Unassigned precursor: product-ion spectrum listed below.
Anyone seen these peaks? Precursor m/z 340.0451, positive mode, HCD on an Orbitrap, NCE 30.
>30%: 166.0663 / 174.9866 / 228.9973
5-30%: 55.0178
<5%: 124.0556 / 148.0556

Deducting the [M+H]+ adduct from the precursor gives 340.0451 - 1.0073 = 339.0378 Da.
The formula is C14H15BrFN3O (-1.3 ppm, RDBE 8).
Major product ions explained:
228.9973 C8H10BrN2O+, loss of C6H6FN
174.9866 C5H8BrN2+, loss of C9H8FNO
166.0663 C9H9FNO+, loss of C5H7BrN2
148.0556 C9H7FN+, loss of C5H9BrN2O
55.0178 C3H3O+, loss of C11H13BrFN3
Bond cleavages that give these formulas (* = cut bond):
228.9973 *C(=O)CCn1nc(C)c(Br)c1C
174.9866 *n1nc(C)c(Br)c1C
166.0663 *CCC(=O)Nc1ccc(F)cc1
55.0178 *CCC(*)=O
Taken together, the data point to Cc1nn(CCC(=O)Nc2ccc(F)cc2)c(C)c1Br (C14H15BrFN3O).
